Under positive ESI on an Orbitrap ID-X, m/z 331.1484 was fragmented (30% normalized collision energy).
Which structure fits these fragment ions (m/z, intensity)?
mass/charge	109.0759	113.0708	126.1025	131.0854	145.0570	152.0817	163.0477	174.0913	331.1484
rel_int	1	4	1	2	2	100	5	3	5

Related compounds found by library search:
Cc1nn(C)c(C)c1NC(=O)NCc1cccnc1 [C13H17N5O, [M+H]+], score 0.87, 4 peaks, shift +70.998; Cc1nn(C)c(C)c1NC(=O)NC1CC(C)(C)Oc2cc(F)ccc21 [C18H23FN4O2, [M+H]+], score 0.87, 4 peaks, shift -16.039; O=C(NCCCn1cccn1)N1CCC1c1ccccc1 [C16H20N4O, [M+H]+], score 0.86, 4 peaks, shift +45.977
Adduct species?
[M+H]+
MolecularFormula:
C13H17F3N6O
What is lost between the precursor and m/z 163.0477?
C7H12N4O
What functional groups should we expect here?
urea; pyrazole; trifluoromethyl
Any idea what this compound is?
3-(3-ethyl-1-methyl-1H-pyrazol-4-yl)-1-{[1-methyl-3-(trifluoromethyl)-1H-pyrazol-5-yl]methyl}urea
Assigned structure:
CCc1nn(C)cc1NC(=O)NCc1cc(C(F)(F)F)nn1C
